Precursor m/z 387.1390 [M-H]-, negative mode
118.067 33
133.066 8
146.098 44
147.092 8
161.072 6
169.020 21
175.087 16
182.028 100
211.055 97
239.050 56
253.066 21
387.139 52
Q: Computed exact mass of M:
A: 388.1457
Q: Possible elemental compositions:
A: C20H24N2O4S (+1.5 ppm), C16H24N2O9 (-4.9 ppm), C13H27ClFN4O4P (+5.2 ppm), C9H21F5N6O5 (-7.9 ppm); 125 CHNOPSFCl formulas within 10 ppm
Q: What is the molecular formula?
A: C20H24N2O4S
Q: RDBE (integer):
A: 10
Q: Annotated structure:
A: CC(c1ccc(S(N)(=O)=O)cc1)N(C)C(=O)COc1ccc2c(c1)CCC2
Q: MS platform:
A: Bruker timsTOF Pro 2
Q: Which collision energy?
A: 40 eV
Q: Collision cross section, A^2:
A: 190.2
